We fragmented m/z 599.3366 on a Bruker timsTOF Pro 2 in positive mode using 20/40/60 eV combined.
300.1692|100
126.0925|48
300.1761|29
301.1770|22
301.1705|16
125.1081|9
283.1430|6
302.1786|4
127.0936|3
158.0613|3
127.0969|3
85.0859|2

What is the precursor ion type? [2M+H]+. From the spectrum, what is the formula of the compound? C17H21N3O2. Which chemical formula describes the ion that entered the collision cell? C34H43N6O4+. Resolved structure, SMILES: CC1(C)NC(=O)CCC1NC(=O)Cc1ccccc1CC#N.
